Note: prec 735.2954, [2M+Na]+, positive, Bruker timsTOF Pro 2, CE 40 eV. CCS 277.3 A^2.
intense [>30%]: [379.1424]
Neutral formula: C20H21FN2O3.
